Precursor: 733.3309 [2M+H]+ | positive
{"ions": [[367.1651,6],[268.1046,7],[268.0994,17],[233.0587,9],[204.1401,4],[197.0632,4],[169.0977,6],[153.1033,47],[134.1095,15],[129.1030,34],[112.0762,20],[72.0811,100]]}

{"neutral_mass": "366.1613", "formula": "C18H26N2O4S", "rdbe": "7", "smiles": "Cc1cc(C)c(C)c(S(=O)(=O)CC(=O)NCC(=O)N2CCCC2)c1C", "instrument": "Bruker timsTOF Pro 2", "collision_energy": "60 eV", "ccs": "274.8"}
